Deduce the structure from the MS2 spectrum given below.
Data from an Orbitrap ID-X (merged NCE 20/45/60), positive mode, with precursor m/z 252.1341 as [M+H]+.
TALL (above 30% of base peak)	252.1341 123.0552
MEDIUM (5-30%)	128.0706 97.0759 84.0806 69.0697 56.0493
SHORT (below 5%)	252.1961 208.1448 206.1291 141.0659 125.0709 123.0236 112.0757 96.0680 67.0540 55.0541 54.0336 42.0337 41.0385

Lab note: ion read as [M+H]+, so M = 252.1341 - 1.0073 = 251.1268 Da.
Within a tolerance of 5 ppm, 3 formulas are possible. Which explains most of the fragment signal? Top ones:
C10H19F2N3S +0.2 ppm, 42%
C12H17N3O3 -0.7 ppm, 99%
C7H18ClN7O +2.7 ppm, 44%
The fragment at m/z 128.0706 argues against C7H18ClN7O, since only C12H17N3O3 gives a fit, namely C6H10NO2+.
Since C12H17N3O3 explains more fragment intensity than any rival, it was chosen (-0.7 ppm, RDBE 6).
Formulas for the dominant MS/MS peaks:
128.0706 C6H10NO2+, loss of C6H8N2O
123.0552 C6H7N2O+, loss of C6H11NO2
97.0759 C5H9N2+, loss of C7H9NO3
84.0806 C5H10N+, loss of C7H8N2O3; tetrahydropyridinium (piperidine type)
69.0697 C5H9+, loss of C7H9N3O3
56.0493 C3H6N+, loss of C9H12N2O3
54.0336 C3H4N+, loss of C9H14N2O3
Interpreted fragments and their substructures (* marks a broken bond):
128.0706 *N1CCCCC1C(=O)O
123.0552 *C(=O)c1cc(C)nn1C
97.0759 *c1cc(C)nn1C
84.0806 *C1CCCCN1*
These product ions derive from Cc1cc(C(=O)N2CCCCC2C(=O)O)n(C)n1, molecular formula C12H17N3O3.
